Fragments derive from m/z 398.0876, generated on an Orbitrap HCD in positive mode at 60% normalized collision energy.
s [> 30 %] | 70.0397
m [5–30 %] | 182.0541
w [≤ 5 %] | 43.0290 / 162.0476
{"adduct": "[M+H]+", "neutral_mass": "397.0805", "precursor_ion": "C18H16ClF3N3O2+", "fragments": "70.0397 C2H4N3+", "formula": "C18H15ClF3N3O2", "rdbe": "11", "class": "Diphenylethers", "groups": "alcohol, benzene ring, trifluoromethyl, aryl chloride", "smiles": "CC(O)(Cn1cncn1)c1ccc(Oc2ccc(Cl)cc2)cc1C(F)(F)F", "name": "Mefentrifluconazole"}
